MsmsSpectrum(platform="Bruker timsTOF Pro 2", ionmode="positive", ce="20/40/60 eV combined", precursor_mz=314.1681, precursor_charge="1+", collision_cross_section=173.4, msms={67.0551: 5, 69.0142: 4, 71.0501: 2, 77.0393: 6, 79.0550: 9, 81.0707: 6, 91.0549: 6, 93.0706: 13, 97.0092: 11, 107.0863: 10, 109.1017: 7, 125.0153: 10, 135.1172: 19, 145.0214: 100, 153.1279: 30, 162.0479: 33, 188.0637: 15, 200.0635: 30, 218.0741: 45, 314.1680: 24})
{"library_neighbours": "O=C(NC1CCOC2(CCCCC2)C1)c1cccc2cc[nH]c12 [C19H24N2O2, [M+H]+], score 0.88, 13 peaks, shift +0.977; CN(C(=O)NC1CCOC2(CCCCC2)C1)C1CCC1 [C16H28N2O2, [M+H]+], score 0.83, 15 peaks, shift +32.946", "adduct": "[M+H]+", "formula": "C15H21F2N3O2", "fragments": "218.0741 C8H10F2N3O2+, 162.0479 C5H6F2N3O+, 145.0214 C5H3F2N2O+", "rdbe": "6", "groups": "amide; pyrazole", "smiles": "O=C(NC1CCOC2(CCCCC2)C1)c1cc(C(F)F)[nH]n1"}
